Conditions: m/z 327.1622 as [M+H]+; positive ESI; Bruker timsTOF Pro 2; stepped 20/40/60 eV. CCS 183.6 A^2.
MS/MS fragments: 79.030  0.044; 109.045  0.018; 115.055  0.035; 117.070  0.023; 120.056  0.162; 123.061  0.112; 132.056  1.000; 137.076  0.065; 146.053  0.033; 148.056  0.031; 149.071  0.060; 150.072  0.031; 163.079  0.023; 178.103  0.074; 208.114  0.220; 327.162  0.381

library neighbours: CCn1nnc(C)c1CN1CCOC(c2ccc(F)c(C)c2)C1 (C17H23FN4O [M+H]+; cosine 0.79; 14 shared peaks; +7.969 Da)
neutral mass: 326.1543
candidate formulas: C18H19FN4O (+1.9 ppm), C10H23FN6O3S (+3.9 ppm), C19H28Cl2 (-5.8 ppm); 40 CHNOPSFCl formulas within 10 ppm
formula: C18H19FN4O
smiles: Cc1cc(C2CN(Cc3cnc4cnccn34)CCO2)ccc1F
